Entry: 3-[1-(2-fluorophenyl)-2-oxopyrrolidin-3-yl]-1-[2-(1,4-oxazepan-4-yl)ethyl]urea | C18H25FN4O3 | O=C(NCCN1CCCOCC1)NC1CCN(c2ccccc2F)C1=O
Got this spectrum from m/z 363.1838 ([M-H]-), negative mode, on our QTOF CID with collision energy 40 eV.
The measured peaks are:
strong (>30%): 110.0413 225.1125
medium (5-30%): 117.0455 136.0564 148.0567 173.0723 197.1296 212.1401 252.1356 298.1558 343.1788 363.1833
Collision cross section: 186.4
